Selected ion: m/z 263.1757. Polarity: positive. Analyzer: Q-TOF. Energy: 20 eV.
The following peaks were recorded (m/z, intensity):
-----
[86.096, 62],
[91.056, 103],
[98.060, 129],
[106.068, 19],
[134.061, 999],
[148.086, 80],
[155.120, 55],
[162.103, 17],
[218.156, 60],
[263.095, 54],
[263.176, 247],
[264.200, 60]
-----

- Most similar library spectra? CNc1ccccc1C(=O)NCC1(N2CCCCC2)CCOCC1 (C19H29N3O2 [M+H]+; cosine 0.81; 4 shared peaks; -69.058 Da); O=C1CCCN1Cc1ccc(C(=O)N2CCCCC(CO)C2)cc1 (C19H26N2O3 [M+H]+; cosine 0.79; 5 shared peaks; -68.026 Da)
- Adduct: [M+H]+
- Mass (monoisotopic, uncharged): 262.1681
- Determine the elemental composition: C15H22N2O2
- Do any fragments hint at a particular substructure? 91.056 = benzyl/tropylium
- RDBE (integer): 6
- Molecular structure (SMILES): CN(CC1CCOCC1)C(=O)c1ccc(CN)cc1
